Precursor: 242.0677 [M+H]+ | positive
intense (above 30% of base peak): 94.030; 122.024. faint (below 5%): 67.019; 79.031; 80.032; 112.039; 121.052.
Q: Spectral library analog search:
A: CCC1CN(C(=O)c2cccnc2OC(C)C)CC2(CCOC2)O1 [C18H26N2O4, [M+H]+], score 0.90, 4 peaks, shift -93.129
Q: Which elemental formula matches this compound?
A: C11H7N5O2
Q: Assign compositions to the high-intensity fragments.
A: 121.052 C5H5N4+, 94.030 C5H4NO+, 79.031 C4H3N2+
Q: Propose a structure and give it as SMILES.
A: Oc1ncccc1-c1nc(-c2cnccn2)no1
Q: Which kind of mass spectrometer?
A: Bruker timsTOF Pro 2
Q: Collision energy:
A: 40 eV
Q: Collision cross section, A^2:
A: 147.4
